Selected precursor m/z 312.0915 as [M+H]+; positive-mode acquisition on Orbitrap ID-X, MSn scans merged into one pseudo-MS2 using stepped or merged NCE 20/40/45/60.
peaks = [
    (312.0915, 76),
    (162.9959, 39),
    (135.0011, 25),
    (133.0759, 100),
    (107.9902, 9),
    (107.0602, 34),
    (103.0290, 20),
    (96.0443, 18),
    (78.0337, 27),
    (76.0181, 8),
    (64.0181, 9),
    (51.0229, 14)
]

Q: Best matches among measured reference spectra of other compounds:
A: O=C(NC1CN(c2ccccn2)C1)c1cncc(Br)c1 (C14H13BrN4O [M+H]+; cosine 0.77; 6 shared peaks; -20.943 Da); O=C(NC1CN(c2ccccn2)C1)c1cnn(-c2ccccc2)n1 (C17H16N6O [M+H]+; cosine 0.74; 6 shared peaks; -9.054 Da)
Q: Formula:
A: C15H13N5OS
Q: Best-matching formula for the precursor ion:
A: C15H14N5OS+
Q: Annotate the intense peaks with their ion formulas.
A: 162.9959 C7H3N2OS+; 133.0759 C8H9N2+; 107.0602 C6H7N2+
Q: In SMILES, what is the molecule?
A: O=C(NC1CN(c2ccccn2)C1)c1ccc2nsnc2c1
